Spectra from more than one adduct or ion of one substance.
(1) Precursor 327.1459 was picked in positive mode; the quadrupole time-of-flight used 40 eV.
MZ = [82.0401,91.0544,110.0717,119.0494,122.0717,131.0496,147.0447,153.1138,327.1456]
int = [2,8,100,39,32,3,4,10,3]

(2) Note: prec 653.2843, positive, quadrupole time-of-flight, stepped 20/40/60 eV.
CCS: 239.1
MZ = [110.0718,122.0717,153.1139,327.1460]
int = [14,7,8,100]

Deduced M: 326.1386 from 327.1459 as [M+H]+, 326.1385 from 653.2843 as [2M+H]+.
1. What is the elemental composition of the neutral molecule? C17H18N4O3
2. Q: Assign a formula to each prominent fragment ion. from the [M+H]+ precursor, 153.1138 C7H13N4+; 122.0717 C6H8N3+; 119.0494 C8H7O+; 110.0717 C5H8N3+; 91.0544 C7H7+
3. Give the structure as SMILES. CN(Cc1nnc2n1CCC2)C(=O)C1Cc2ccccc2C(=O)O1
